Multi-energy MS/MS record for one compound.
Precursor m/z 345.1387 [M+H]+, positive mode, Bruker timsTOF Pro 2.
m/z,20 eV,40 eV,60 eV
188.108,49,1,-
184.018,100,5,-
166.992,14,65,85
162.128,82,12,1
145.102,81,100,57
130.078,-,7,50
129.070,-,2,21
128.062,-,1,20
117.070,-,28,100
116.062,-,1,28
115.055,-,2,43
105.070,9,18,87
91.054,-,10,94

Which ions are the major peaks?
188.108 C12H14NO+, 166.992 C6H3N2O2S+, 162.128 C11H16N+, 145.102 C11H13+, 130.078 C10H10+, 129.070 C10H9+, 128.062 C10H8+, 117.070 C9H9+
Which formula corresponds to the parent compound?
C17H20N4O2S
Structural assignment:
CCC1Cc2ccccc2CN1C(=O)NCc1nc(C(N)=O)cs1
